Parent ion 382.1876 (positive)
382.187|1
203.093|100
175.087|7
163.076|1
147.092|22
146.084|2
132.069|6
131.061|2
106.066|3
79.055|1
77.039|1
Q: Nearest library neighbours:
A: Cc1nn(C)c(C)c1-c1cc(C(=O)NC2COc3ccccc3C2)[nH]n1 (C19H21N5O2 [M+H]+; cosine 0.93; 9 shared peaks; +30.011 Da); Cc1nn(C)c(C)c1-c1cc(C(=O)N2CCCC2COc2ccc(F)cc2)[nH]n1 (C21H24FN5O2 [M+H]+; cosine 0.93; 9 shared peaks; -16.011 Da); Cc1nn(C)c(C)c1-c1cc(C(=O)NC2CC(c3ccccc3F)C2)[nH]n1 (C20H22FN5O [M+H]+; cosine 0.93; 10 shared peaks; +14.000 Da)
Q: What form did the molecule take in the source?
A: [M+H]+
Q: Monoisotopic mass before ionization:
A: 381.1801
Q: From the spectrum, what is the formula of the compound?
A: C20H23N5O3
Q: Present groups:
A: amide, methoxy, benzene ring, pyrazole
Q: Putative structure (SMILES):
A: COc1ccc2c(c1)OCC(NC(=O)c1cc(-c3c(C)nn(C)c3C)n[nH]1)C2
Q: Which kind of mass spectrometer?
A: Bruker timsTOF Pro 2
Q: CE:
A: 40 eV
Q: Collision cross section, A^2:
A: 203.7
